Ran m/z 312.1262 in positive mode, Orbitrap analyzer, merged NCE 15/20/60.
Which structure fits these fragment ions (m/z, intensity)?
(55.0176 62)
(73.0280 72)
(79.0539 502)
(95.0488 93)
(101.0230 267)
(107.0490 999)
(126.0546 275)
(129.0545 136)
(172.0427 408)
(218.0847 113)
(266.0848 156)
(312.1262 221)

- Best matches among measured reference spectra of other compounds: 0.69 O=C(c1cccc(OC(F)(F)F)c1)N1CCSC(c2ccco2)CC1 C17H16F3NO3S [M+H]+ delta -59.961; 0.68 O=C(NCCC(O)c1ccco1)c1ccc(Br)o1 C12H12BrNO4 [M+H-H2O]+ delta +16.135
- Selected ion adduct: [M+H]+
- Formula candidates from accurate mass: C15H21NO4S (-0.7 ppm), C16H14FN5O (+2.2 ppm), C14H19FN3O2P (-3.1 ppm); 18 CHNOPSFCl formulas within 5 ppm
- What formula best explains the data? C15H21NO4S
- Fragment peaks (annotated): 172.0427 C7H10NO2S+, 107.0490 C7H7O+, 79.0539 C6H7+
- RDBE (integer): 6
- Top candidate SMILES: C(CC(=O)N1CCSC(c2ccco2)CC1)C(=O)OCC
